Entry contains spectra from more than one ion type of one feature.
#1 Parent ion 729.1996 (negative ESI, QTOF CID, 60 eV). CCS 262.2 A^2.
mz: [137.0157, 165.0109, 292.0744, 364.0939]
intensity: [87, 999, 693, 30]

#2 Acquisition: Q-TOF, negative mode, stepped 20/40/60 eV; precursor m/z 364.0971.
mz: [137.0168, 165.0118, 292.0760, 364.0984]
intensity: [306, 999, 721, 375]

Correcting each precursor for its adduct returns 365.1034 from 729.1996 as [2M-H]-; 365.1044 from 364.0971 as [M-H]-.
What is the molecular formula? C18H20ClNO5
What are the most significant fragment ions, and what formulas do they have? from the [M-H]- precursor, 292.0760 C15H15ClNO3-, 165.0118 C9H6ClO-, 137.0168 C8H6Cl-
2D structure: O=C(c1oc2ccc(Cl)cc2c1C)N(CCC(=O)O)C1CCOCC1
Q: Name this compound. 3-[1-(5-chloro-3-methyl-1-benzofuran-2-yl)-N-(oxan-4-yl)formamido]propanoic acid
